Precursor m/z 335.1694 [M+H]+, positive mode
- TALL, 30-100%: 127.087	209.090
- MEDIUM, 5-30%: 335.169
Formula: C14H21F3N4O2
Name: 3-methyl-3-[(5-methyl-1,2-oxazol-3-yl)methyl]-1-{[1-(2,2,2-trifluoroethyl)pyrrolidin-3-yl]methyl}urea
Smiles: Cc1cc(CN(C)C(=O)NCC2CCN(CC(F)(F)F)C2)no1
Instrument: Bruker timsTOF Pro 2
Collision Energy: 20 eV
Ccs: 164.2
